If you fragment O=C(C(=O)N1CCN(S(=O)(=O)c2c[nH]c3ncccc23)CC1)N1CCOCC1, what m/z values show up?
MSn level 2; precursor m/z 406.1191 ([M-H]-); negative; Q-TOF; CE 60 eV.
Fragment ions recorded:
- HIGH: 116.0381 [C7H4N2-] / 132.0330
- MID: 115.0299 [C7H3N2-] / 180.0001
Collision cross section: 183.8
